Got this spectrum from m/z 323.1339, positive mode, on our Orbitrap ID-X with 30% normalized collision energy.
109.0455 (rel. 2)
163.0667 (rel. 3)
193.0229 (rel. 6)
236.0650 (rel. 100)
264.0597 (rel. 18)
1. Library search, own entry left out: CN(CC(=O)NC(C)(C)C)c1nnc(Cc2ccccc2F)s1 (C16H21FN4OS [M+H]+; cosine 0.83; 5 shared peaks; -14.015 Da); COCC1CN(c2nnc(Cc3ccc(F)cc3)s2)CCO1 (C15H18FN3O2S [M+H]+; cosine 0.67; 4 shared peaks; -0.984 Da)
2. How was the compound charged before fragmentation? [M+H]+
3. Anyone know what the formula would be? C15H19FN4OS
4. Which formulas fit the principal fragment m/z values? 264.0597 C12H11FN3OS+, 236.0650 C11H11FN3S+, 193.0229 C9H6FN2S+
5. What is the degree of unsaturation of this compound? 8
6. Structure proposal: CC(C)NC(=O)CN(C)c1nnc(Cc2ccc(F)cc2)s1
7. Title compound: 2-({5-[(4-fluorophenyl)methyl]-1,3,4-thiadiazol-2-yl}(methyl)amino)-N-(propan-2-yl)acetamide
